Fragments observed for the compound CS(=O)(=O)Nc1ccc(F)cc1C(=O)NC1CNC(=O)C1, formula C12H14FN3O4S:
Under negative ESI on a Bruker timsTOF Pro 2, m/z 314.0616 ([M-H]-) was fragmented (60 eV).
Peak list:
Ion m/z	int	annotation
192.059	7
153.046	2	C10H5N2-
135.037	100	C7H4FN2-
115.030	30
110.042	47	C6H5FN-
109.033	10
108.026	6	C6H3FN-
90.035	5	C6H4N-
